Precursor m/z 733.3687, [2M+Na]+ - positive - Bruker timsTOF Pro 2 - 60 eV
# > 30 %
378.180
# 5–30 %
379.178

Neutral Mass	355.1896
Formula	C20H25N3O3
Fragments	378.180 C20H25N3NaO3+
